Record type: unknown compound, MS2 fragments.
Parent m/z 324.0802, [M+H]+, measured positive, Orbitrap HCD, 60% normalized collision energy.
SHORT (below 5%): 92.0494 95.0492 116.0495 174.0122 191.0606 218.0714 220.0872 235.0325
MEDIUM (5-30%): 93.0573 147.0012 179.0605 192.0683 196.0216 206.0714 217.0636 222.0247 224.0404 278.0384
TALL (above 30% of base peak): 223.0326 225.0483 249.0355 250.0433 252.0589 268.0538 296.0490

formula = C17H13N3O2S
groups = ester; aniline nitrogen; benzene ring; pyridine; thiophene
smiles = CCOC(=O)c1sc2nccc3c2c1N=CN3c1ccccc1
